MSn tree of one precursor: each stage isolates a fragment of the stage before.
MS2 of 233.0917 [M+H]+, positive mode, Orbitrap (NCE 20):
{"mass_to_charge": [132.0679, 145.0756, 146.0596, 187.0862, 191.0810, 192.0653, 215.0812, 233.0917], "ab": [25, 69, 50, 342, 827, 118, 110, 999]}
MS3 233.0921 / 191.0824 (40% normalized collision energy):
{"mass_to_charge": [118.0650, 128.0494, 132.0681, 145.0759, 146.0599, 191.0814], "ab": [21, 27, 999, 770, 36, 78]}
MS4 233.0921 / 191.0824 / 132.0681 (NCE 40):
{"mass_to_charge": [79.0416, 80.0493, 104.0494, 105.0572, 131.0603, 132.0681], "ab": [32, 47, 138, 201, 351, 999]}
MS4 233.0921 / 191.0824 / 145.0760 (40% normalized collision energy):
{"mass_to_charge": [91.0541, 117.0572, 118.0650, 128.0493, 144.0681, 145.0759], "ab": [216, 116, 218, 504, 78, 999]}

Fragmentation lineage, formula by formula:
C12H13N2O3+, minus C2H2O gives C10H11N2O2+, minus C2H3O2 gives C8H8N2+
C12H13N2O3+, minus C2H2O gives C10H11N2O2+, minus CH2O2 gives C9H9N2+
Question: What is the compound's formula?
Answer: C12H12N2O3
Question: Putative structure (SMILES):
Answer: CC(=O)Nc1cccc2c1ccn2CC(=O)O
